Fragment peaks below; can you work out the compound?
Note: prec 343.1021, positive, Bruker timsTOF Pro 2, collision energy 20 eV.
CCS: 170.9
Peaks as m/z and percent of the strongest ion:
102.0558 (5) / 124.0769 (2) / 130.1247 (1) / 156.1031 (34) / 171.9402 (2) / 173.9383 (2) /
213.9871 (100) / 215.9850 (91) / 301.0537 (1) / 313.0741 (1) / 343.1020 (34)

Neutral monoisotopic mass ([M+H]+): 343.1021 - 1.0073 = 342.0948 Da
The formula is C15H23BrN2O2 (+1.6 ppm, RDBE 5).
Proposed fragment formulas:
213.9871 C8H9BrNO+, loss of C7H15NO
156.1031 C8H14NO2+, loss of C7H10BrN
Putative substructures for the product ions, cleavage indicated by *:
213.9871 *C(=O)c1cc(Br)cn1C(C)C
156.1031 *C(=O)N1CCCC(COC)C1
What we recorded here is 1-[4-bromo-1-(propan-2-yl)-1H-pyrrole-2-carbonyl]-3-(methoxymethyl)piperidine, with formula C15H23BrN2O2 and SMILES COCC1CCCN(C(=O)c2cc(Br)cn2C(C)C)C1.
